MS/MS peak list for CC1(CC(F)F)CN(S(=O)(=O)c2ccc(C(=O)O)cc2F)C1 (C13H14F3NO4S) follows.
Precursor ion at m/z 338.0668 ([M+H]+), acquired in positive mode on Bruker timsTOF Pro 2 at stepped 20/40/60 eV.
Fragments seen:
mz: [202.982, 232.009, 338.067, 83.030, 139.020, 155.013, 155.019, 128.024]
abundance: [999, 491, 464, 398, 151, 57, 49, 46]
assignment: ["C7H4FO4S+", "C8H7FNO4S+", "C13H15F3NO4S+", null, null, null, null, null]
Collision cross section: 166.5
